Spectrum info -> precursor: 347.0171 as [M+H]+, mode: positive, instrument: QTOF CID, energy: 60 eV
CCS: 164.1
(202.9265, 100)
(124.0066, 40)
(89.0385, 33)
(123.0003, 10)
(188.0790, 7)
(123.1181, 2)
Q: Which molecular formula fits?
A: C13H16BrClN2O2
Q: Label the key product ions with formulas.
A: 202.9265 C7H5BrCl+; 124.0066 C7H5Cl+; 123.0003 C7H4Cl+; 89.0385 C7H5+
Q: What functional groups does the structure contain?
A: amide; tertiary amine; benzene ring; morpholine; aryl chloride; aryl bromide
Q: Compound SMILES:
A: CC1OCCN(Cc2ccc(Cl)cc2Br)C1C(N)=O
Q: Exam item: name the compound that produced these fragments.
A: (2R,3S)-4-[(2-bromo-4-chlorophenyl)methyl]-2-methylmorpholine-3-carboxamide
